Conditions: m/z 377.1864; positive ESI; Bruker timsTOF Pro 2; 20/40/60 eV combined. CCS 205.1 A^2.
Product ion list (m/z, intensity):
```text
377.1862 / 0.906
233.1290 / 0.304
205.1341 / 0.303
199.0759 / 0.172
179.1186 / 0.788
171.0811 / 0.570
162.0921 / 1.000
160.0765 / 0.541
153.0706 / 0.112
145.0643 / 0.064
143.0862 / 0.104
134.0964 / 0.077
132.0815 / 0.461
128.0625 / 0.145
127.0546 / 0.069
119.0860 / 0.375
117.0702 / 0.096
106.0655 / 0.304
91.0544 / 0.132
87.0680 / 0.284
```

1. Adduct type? [M+H]+
2. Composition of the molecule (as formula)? C23H24N2O3
3. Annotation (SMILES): CC(Oc1cccc2ccccc12)C(=O)Nc1ccc(CC(=O)N(C)C)cc1
